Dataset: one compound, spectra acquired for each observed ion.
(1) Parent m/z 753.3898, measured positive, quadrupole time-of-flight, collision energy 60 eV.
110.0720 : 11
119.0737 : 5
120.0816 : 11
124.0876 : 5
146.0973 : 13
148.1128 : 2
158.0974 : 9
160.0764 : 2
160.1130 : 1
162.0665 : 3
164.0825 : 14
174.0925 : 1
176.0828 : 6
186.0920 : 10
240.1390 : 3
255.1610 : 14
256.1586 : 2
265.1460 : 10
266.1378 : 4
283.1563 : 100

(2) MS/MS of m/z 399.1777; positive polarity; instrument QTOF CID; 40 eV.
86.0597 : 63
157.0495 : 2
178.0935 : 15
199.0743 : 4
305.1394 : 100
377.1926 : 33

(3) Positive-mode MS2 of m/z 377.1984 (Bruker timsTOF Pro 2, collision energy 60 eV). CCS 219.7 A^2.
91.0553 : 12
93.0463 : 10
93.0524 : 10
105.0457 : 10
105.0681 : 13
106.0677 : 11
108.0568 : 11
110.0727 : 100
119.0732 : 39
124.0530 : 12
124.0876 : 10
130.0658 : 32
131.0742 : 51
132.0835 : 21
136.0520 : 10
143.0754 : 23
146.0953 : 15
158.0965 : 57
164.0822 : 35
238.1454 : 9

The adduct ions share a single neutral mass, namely 376.1913 from 753.3898 as [2M+H]+; 376.1885 from 399.1777 as [M+Na]+; 376.1911 from 377.1984 as [M+H]+.
Formula	C22H24N4O2
Fragments	from the [M+Na]+ precursor, 305.1394 C18H17N4O+; 86.0597 C4H8NO+
Smiles	Cc1c(COc2ccccc2)cccc1NC1CCN(c2cnn(C)c2)C1=O
